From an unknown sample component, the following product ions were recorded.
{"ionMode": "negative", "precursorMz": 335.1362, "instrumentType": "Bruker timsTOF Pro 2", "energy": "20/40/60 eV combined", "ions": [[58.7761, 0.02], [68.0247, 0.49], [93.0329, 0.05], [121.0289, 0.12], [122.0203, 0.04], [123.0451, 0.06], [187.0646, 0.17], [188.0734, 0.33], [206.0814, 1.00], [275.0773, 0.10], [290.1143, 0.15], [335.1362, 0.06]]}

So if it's [M+HCOO]-, the molecule itself is 335.1362 - 44.9982 = 290.1380 Da.
Taking C14H18N4O3 from the 20 candidates at 10 ppm (+0.4 ppm error, RDBE 8).
Peak-by-peak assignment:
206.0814 C11H12NO3-, loss of C4H7N3O2
188.0734 C11H10NO2-, loss of C4H9N3O3
123.0451 C7H7O2-, loss of C8H12N4O3
121.0289 C7H5O2-, loss of C8H14N4O3
93.0329 C6H5O-, loss of C9H14N4O4
68.0247 C2H2N3-, loss of C13H17NO5
Structural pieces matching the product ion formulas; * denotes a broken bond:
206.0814 *C1(O)CCN(C(=O)c2cc(C)oc2C)C1
188.0734 *C1(*)CCN(C(=O)c2cc(C)oc2C)C1
123.0451 *C(=O)c1cc(C)oc1C
121.0289 *C(=O)c1cc(C)oc1C
Thus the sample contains 1-(2,5-dimethylfuran-3-carbonyl)-3-[(1H-1,2,3-triazol-1-yl)methyl]pyrrolidin-3-ol (C14H18N4O3), drawn as Cc1cc(C(=O)N2CCC(O)(Cn3ccnn3)C2)c(C)o1.
